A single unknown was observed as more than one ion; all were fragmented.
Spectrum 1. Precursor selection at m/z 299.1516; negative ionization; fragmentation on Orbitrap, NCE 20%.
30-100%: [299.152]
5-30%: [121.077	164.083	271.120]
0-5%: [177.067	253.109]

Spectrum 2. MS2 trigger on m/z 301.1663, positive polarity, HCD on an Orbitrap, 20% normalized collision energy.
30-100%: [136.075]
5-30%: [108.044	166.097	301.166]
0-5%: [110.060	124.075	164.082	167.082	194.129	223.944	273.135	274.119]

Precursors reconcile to 300.1589 from 299.1516 as [M-H]-, 300.1590 from 301.1663 as [M+H]+.
Formula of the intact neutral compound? C16H20N4O2
What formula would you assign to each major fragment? from the [M+H]+ precursor, 166.097 C8H12N3O+; 136.075 C8H10NO+; 108.044 C6H6NO+
Report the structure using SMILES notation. CCOc1ncccc1CNC(=O)c1n[nH]c2c1CCCC2
What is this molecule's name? N-[(2-ETHOXYPYRIDIN-3-YL)METHYL]-4,5,6,7-TETRAHYDRO-1H-INDAZOLE-3-CARBOXAMIDE
